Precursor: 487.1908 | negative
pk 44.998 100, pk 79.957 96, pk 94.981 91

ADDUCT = [M+HCOO]-
NEUTRAL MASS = 442.1929
CANDIDATE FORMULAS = C16H26N8O7 (+0.3 ppm), C22H24F2N6O2 (-0.6 ppm), C20H33ClF2O6 (-1.8 ppm), C20H37F2O2PS2 (-3.3 ppm); 90 CHNOPSFCl formulas within 5 ppm
FORMULA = C22H24F2N6O2
GROUPS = amide, tertiary amine, benzene ring, piperazine, aryl fluoride
SMILES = CC(C)Oc1ccc(C(=O)N2CCN(Cc3nnnn3-c3ccc(F)c(F)c3)CC2)cc1
INSTRUMENT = Orbitrap ID-X, MSn scans merged into one pseudo-MS2
COLLISION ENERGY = stepped or merged NCE 15/20/40/60
